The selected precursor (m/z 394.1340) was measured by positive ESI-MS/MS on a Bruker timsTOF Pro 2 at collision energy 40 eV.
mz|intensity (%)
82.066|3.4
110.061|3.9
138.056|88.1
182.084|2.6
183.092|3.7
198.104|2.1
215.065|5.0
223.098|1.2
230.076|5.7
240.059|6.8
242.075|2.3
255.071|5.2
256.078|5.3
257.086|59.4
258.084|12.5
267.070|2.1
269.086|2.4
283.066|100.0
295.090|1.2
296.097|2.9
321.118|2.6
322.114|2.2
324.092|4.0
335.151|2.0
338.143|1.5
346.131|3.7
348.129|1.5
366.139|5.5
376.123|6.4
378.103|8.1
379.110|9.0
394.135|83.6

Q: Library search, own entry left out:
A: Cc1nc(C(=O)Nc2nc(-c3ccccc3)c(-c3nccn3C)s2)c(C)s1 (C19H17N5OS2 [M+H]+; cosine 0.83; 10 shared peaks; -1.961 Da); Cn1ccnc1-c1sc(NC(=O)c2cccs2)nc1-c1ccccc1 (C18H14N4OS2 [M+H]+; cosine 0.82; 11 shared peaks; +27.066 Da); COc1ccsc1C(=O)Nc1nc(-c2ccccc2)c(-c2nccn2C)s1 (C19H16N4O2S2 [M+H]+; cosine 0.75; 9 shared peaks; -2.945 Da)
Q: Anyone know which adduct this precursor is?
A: [M+H]+
Q: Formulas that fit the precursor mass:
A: C17H20FN5O3S (-0.9 ppm), C20H19N5O2S (+2.0 ppm), C13H29Cl2N3O4S (+2.9 ppm); 138 CHNOPSFCl formulas within 10 ppm
Q: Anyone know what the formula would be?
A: C20H19N5O2S
Q: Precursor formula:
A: C20H20N5O2S+
Q: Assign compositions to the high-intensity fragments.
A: 379.110 C19H17N5O2S+, 378.103 C19H16N5O2S+, 376.123 C20H18N5OS+, 283.066 C14H11N4OS+, 258.084 C12H12N5S+, 257.086 C13H13N4S+, 240.059 C13H10N3S+, 138.056 C7H8NO2+
Q: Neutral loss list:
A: CH3 (a methyl radical) to 379.110, H2O (water) to 376.123
Q: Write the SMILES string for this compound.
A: CC(C)c1ocnc1C(=O)Nc1nc(-c2ccccc2)c(-c2nccn2C)s1
